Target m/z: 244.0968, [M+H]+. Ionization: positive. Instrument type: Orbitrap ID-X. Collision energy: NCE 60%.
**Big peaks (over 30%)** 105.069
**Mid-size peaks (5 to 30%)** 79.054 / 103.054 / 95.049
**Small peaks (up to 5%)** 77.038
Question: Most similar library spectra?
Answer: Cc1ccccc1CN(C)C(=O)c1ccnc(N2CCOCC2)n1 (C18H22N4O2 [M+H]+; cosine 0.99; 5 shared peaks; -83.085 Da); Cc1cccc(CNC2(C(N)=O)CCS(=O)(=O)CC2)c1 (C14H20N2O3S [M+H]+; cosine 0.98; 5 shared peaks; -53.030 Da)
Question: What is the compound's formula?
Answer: C14H13NO3
Question: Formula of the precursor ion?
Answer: C14H14NO3+
Question: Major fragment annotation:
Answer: 105.069 C8H9+, 103.054 C8H7+, 79.054 C6H7+
Question: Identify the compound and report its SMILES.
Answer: Cc1cccc(Cn2cccc(C(=O)O)c2=O)c1
